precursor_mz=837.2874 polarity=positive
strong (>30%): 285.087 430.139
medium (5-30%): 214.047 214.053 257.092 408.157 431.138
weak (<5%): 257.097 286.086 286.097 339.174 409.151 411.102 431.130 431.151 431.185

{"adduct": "[2M+Na]+", "formula": "C22H21N3O5", "precursor_ion": "C44H42N6NaO10+", "fragments": "285.087 C15H13N2O4+, 257.092 C14H13N2O3+, 214.047 C10H9NNaO3+", "rdbe": "14", "groups": "amide, imide, methoxy, benzene ring", "smiles": "c1(C(=O)N(C)CC(=O)Nc2ccc(OC)cc2)ccc2c(c1)C(=O)N(CC=C)C2=O", "instrument": "Bruker timsTOF Pro 2", "collision_energy": "20/40/60 eV combined", "ccs": "281.5"}
